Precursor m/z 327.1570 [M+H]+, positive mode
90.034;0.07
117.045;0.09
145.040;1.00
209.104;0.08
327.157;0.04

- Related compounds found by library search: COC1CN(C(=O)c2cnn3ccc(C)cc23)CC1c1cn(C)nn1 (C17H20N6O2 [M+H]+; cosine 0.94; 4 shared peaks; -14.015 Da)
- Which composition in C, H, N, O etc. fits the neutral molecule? C16H18N6O2
- Label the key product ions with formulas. 209.104 C9H13N4O2+, 145.040 C8H5N2O+, 117.045 C7H5N2+
- Functional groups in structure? amide, methoxy, pyridine, pyrrolidine, pyrazole
- Annotated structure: COC1CN(C(=O)c2cnn3ccccc23)CC1c1cn(C)nn1
- Instrument: Bruker timsTOF Pro 2
- Collision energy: 20/40/60 eV combined
- Collision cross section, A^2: 174.6
